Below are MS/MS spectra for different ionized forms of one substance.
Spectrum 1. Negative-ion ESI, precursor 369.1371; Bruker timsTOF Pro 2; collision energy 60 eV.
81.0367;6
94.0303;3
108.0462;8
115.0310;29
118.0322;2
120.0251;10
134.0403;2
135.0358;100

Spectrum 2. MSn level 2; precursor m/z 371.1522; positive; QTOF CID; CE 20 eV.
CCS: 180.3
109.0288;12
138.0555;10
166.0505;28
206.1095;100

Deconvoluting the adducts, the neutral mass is 370.1444 from 369.1371 as [M-H]-; 370.1449 from 371.1522 as [M+H]+.
{"formula": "C19H19FN4O3", "fragments": "from the [M-H]- precursor, 135.0358 C7H4FN2-, 120.0251 C7H3FN-", "smiles": "Cc1occc1C(=O)NCC(=O)N1CCN(c2cccc(F)c2C#N)CC1"}
